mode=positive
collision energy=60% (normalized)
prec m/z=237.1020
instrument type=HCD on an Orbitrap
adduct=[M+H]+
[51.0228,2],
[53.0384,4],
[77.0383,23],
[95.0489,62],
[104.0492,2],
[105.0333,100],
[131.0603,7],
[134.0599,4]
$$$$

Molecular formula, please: C15H12N2O. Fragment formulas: 131.0603 C8H7N2+; 105.0333 C7H5O+; 77.0383 C6H5+. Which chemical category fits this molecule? Organoheterocyclic compounds > Indoles and derivatives > Indoles. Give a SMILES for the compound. O=C(Nc1ccc2[nH]ccc2c1)c1ccccc1. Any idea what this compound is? N-(1H-indol-5-yl)benzamide.
